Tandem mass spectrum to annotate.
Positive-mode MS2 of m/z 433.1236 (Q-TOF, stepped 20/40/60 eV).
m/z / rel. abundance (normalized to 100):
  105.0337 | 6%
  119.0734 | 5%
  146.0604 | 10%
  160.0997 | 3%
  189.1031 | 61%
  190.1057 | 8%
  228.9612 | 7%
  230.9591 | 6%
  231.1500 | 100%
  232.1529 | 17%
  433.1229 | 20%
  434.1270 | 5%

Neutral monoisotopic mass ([M+H]+): 433.1236 - 1.0073 = 432.1163 Da
Elemental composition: C20H25BrN4O2, +0.5 ppm, RDBE 10.
Can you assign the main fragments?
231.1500 C14H19N2O+, loss of C6H7BrN2O
228.9612 C7H6BrN2O2+, loss of C13H20N2
189.1031 C11H13N2O+, loss of C9H13BrN2O
146.0604 C9H8NO+, loss of C11H18BrN3O
119.0734 C8H9N+, loss of C12H17BrN3O2
105.0337 C7H5O+, loss of C13H21BrN4O; benzoyl
These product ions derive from c1cc(N2CCN(C(C)C)CC2)ccc1C(=O)Nc1cn(C)cc(Br)c1=O, molecular formula C20H25BrN4O2.
